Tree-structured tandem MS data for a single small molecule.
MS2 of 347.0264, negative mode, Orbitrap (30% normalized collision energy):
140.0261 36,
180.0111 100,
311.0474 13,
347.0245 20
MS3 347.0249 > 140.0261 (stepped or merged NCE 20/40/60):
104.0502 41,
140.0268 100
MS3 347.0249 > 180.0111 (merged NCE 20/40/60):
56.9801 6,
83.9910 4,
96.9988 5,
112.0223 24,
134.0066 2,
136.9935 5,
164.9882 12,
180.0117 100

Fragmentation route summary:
C16H12ClN2O3S- -(C8H6ClNO)-> C8H6NO2S-
{"adduct": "[M-H]-", "formula": "C16H13ClN2O3S", "smiles": "Cc1ccc(NC(=O)c2c(O)c3sccc3n(C)c2=O)c(Cl)c1"}
